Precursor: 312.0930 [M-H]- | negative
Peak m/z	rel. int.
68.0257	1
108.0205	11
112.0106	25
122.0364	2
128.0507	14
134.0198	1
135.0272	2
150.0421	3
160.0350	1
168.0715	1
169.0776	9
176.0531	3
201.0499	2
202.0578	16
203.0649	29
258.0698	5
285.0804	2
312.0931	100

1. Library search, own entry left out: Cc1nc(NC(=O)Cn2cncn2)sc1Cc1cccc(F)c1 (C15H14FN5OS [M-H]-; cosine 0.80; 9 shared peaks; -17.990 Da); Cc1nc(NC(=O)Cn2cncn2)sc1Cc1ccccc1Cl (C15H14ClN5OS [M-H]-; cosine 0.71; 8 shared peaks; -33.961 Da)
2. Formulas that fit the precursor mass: C15H15N5OS (+1.7 ppm), C10H21FN3O3PS (-7.2 ppm), C11H21ClFN3O2S (-7.8 ppm); 47 CHNOPSFCl formulas within 10 ppm
3. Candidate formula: C15H15N5OS
4. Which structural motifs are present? amide, benzene ring, thiazole
5. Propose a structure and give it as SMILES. Cc1nc(NC(=O)Cn2ccnn2)sc1Cc1ccccc1
6. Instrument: Bruker timsTOF Pro 2
7. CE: 20/40/60 eV combined
8. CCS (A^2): 179.6
